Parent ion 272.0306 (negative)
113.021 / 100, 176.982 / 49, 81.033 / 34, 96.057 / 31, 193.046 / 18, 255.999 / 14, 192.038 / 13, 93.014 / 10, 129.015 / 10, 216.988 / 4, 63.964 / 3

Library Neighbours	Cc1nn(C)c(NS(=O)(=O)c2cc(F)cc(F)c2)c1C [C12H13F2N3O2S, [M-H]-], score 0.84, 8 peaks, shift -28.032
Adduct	[M-H]-
Formula	C10H9F2N3O2S
Precursor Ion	C10H8F2N3O2S-
Fragments	255.999 C9H4F2N3O2S-, 176.982 C6H3F2O2S-, 113.021 C6H3F2-, 96.057 C4H6N3-, 93.014 C6H2F-
Smiles	n1(C)ccc(NS(=O)(=O)c2ccc(F)c(F)c2)n1
Instrument	Bruker timsTOF Pro 2
Collision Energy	40 eV
Ccs	154.4
